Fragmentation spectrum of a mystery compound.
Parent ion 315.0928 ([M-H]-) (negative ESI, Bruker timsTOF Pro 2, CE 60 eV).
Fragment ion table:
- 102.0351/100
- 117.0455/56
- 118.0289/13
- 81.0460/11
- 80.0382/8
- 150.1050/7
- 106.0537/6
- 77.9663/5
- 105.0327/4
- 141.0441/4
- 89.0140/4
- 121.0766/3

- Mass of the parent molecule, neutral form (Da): 316.0994
- Which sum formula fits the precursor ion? C15H15N4O2S-
- What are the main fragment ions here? 117.0455 C7H5N2-, 102.0351 C7H4N-, 81.0460 C4H5N2-
- Suggest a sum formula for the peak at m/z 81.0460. C4H5N2-
- m/z 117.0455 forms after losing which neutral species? C8H10N2O2S
- So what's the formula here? C15H16N4O2S
- Rings/DBs: 10
- Substructure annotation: nitrile, sulfonamide, benzene ring, piperidine, pyrazole
- Propose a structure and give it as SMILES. N#Cc1ccccc1S(=O)(=O)N1CCCC(c2ccn[nH]2)C1
- Molecule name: 2-{[3-(1H-pyrazol-5-yl)piperidin-1-yl]sulfonyl}benzonitrile
